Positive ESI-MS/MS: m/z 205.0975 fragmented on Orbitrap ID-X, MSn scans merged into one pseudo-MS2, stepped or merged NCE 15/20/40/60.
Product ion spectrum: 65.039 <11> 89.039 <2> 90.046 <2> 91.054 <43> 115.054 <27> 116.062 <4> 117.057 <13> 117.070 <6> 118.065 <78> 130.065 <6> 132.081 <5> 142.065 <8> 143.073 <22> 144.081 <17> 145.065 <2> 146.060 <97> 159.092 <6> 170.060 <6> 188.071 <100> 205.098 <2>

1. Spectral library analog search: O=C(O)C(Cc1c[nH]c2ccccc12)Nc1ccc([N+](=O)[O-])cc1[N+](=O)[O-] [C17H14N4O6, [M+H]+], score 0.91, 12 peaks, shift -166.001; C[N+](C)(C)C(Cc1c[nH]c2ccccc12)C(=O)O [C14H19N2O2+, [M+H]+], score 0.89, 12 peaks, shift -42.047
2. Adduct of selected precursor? [M+H]+
3. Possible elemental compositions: C11H12N2O2 (+1.7 ppm), C8H13FN2O3 (-3.9 ppm)
4. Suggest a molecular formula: C11H12N2O2
5. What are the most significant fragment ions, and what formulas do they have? 188.071 C11H10NO2+, 144.081 C10H10N+, 143.073 C10H9N+, 118.065 C8H8N+, 115.054 C9H7+
6. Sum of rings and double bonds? 7
7. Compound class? Organoheterocyclic compounds > Indoles and derivatives > Indolyl carboxylic acids and derivatives
8. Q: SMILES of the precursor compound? NC(Cc1c[nH]c2ccccc12)C(=O)O
9. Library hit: L-tryptophan
10. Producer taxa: Atractylodes lancea, Solanum lycopersicum and others
